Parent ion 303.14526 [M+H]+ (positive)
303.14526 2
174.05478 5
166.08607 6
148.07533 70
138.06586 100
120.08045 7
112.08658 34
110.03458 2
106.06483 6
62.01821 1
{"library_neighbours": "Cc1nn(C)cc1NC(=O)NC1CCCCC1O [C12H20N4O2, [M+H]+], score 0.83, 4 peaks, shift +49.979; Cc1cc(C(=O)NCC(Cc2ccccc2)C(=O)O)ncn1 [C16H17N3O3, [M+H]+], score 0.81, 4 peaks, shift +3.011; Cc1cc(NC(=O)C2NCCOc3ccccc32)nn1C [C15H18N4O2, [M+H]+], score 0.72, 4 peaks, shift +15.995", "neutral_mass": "302.1379", "candidate_formulas": "C15H18N4O3 (+0.3 ppm), C15H26O2S2 (+1.9 ppm), C12H19FN4O4 (-3.5 ppm); 16 CHNOPSFCl formulas within 5 ppm", "formula": "C15H18N4O3", "fragments": "148.07533 C9H10NO+; 138.06586 C6H8N3O+; 112.08658 C5H10N3+", "smiles": "CCn1ccc(NC(=O)Nc2cccc(CCC(=O)O)c2)n1", "instrument": "Orbitrap ID-X", "collision_energy": "NCE 30%"}
